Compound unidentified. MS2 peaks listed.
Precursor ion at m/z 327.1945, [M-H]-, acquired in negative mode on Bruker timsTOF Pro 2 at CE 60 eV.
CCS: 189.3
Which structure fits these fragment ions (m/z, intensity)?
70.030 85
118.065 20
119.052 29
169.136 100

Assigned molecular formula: C17H24N6O. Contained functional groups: amide, tertiary amine, benzene ring. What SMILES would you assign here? CC(C(=O)NCc1ccc(-c2nnn[nH]2)cc1)N1CCCCCC1.
